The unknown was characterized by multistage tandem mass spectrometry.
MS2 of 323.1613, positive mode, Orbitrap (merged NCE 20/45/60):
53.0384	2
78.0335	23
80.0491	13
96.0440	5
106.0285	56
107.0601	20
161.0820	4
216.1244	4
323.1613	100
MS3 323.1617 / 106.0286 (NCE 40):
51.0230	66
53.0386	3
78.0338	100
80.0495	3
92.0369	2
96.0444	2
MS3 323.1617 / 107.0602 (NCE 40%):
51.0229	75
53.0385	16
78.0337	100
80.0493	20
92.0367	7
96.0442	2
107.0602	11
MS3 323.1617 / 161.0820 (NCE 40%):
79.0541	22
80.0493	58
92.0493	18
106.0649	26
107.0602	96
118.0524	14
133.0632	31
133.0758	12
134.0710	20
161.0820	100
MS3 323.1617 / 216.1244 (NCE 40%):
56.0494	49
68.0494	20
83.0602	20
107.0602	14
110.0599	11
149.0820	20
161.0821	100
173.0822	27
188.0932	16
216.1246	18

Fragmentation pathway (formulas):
C17H19N6O+, minus C11H15N5 gives C6H4NO+
C17H19N6O+, minus C11H12N4O gives C6H7N2+
C17H19N6O+, minus C9H10N2O gives C8H9N4+
C17H19N6O+, minus C6H5NO gives C11H14N5+
Adduct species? [M+H]+. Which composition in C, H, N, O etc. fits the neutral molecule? C17H18N6O. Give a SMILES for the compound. c1(C)cccc2nnc(N3CCN(C(=O)c4cccnc4)CC3)n12. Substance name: 1-{5-METHYL-[1,2,4]TRIAZOLO[4,3-A]PYRIDIN-3-YL}-4-(PYRIDINE-3-CARBONYL)PIPERAZINE.
